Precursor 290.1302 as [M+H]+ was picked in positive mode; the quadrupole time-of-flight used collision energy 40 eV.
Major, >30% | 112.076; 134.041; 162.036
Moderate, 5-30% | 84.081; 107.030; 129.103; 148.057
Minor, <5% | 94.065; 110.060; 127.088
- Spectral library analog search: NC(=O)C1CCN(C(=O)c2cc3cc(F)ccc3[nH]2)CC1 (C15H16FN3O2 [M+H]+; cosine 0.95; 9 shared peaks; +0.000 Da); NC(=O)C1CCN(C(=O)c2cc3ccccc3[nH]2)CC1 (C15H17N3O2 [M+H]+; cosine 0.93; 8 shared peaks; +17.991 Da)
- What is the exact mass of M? 289.1227
- Empirical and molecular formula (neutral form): C15H16FN3O2
- Deduced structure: NC(=O)C1CCN(C(=O)c2cc3c(F)cccc3[nH]2)CC1
